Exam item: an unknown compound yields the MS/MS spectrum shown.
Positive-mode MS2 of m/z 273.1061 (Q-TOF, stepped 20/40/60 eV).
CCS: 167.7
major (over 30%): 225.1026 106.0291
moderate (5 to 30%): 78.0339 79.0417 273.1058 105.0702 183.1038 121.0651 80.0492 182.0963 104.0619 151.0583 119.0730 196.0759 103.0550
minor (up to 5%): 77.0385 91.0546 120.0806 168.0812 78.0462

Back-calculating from [M+H]+, 273.1061 - 1.0073 yields a neutral mass of 272.0988 Da.
Formula: C15H16N2OS, +1.8 ppm, RDBE 9 (one of 31 candidates at 10 ppm).
Sub-formulas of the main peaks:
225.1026 C14H13N2O+, loss of methanethiol (CH4S)
106.0291 C6H4NO+, loss of C9H13NS
105.0702 C8H9+, loss of C7H8N2OS
79.0417 C5H5N+, loss of C10H12NOS
78.0339 C5H4N+, loss of C10H13NOS
Substructure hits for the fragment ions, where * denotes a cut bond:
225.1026 *Cc1cccc(CNC(=O)c2ccncc2)c1
106.0291 *C(=O)c1ccncc1
105.0702 *Cc1cccc(C*)c1
79.0417 *c1ccncc1
With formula C15H16N2OS, the structure that explains the spectrum is CSCc1cccc(CNC(=O)c2ccncc2)c1.
